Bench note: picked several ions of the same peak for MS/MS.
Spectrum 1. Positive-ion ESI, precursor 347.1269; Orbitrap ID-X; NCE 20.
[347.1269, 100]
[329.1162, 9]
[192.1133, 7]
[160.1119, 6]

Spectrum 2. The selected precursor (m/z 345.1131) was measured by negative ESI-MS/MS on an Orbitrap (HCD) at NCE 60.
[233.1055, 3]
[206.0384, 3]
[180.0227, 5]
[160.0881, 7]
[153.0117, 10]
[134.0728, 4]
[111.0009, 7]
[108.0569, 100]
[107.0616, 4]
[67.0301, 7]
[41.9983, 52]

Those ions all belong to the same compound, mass 346.1196 from 347.1269 as [M+H]+, 346.1204 from 345.1131 as [M-H]-.
FORMULA: C17H19ClN4O2
FRAGMENTS: from the [M+H]+ precursor, 329.1162 C17H18ClN4O+; 192.1133 C10H14N3O+; 160.1119 C11H14N+
SMILES: Cc1nccc(NC2COCCC2NC(=O)c2ccc(Cl)cc2)n1
NAME: 4-chloro-N-[(3S,4S)-3-[(2-methylpyrimidin-4-yl)amino]oxan-4-yl]benzamide
